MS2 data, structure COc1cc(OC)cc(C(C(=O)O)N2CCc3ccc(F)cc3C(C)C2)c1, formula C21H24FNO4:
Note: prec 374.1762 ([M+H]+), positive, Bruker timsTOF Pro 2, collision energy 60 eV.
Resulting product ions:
[(77.0392,25) | (107.0497,17) <C7H7O+> | (108.0574,24) <C7H8O+> | (124.0525,62) | (135.0447,18) | (135.0609,18) <C9H8F+> | (139.0759,100) <C8H11O2+> | (163.0396,26)]
Ion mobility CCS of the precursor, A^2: 189.6
